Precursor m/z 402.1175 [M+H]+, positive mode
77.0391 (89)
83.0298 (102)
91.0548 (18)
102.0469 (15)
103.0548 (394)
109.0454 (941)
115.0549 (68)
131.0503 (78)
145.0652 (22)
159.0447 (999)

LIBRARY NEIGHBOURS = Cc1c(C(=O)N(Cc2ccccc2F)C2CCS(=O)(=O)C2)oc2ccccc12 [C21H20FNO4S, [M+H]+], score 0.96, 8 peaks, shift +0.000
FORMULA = C21H20FNO4S
SMILES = Cc1c(C(=O)N(Cc2cccc(F)c2)C2CCS(=O)(=O)C2)oc2ccccc12
INSTRUMENT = Bruker timsTOF Pro 2
COLLISION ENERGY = 60 eV
CCS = 193.2
